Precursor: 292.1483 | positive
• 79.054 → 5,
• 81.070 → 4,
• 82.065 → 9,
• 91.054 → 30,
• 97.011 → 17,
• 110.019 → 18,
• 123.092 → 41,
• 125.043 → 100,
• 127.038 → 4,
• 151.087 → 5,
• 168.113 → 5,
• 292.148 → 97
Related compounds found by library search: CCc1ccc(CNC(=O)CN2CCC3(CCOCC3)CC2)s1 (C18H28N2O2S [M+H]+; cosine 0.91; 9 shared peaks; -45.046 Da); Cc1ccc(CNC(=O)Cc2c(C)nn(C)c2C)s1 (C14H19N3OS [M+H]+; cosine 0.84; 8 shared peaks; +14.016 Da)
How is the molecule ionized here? [M+H]+
Uncharged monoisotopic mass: 291.1405
Q: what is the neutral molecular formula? C15H21N3OS
Any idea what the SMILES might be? CCc1ccc(CNC(=O)Cc2c(C)nn(C)c2C)s1
Instrument: Bruker timsTOF Pro 2
Collision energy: stepped 20/40/60 eV
CCS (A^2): 176.5
